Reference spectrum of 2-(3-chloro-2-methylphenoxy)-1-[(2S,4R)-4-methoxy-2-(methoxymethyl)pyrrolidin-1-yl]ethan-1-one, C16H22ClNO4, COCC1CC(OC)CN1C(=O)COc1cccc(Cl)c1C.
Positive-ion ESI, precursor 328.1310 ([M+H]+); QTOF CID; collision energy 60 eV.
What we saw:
strong (>30%): 125.016
medium (5-30%): 82.066 89.039 84.045 80.050 99.000 110.061 91.055 124.077 97.089
